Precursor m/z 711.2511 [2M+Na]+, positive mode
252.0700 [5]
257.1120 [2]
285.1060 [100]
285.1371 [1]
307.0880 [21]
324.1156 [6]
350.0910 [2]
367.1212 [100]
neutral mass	344.1307
formula	C17H20N4O2S
smiles	CC(Sc1nc2c(n1-c1ccccc1)CCCC2)C(=O)NC(N)=O
instrument	Bruker timsTOF Pro 2
collision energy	20/40/60 eV combined
ccs	280.4
